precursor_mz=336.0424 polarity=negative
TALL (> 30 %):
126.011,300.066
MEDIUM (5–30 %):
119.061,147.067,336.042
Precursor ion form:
[M+Cl]-
Provide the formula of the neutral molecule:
C14H12ClN5O
Losses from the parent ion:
ClH (hydrogen chloride) to 300.066
Please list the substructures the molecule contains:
urea; benzene ring; aryl chloride
Proposed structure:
Cn1nnc2cc(NC(=O)Nc3ccc(Cl)cc3)ccc21
MS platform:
Orbitrap ID-X
CE:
merged NCE 15/20/60
